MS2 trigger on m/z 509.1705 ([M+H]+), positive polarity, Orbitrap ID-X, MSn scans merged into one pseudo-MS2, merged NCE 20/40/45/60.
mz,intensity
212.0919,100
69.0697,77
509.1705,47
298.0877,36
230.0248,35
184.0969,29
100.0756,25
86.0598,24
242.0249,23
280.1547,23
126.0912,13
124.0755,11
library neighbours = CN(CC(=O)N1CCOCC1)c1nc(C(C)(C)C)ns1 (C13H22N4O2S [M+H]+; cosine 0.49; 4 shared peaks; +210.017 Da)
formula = C25H27F3N2O4S
fragments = 280.1547 C15H22NO4+, 212.0919 C10H14NO4+, 184.0969 C9H14NO3+, 124.0755 C7H10NO+, 100.0756 C5H10NO+, 86.0598 C4H8NO+, 69.0697 C5H9+
smiles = O=c1cc(CN2CCOCC2)occ1OCCCCCSc1ccnc2cc(C(F)(F)F)ccc12
